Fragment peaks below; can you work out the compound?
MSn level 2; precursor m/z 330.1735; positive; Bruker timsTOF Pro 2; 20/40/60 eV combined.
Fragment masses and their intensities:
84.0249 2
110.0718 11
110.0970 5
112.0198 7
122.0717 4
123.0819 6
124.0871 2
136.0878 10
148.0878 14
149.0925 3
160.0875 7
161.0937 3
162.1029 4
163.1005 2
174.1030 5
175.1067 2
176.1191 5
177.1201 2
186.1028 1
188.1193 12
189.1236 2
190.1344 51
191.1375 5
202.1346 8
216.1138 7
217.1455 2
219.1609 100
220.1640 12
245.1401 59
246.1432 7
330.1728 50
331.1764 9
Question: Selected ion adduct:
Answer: [M+H]+
Question: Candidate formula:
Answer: C17H20FN5O
Question: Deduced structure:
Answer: c1c(F)c[nH]c1C(=O)N1CC(c2nc(C3CC3)n[nH]2)C(C2CC2)C1
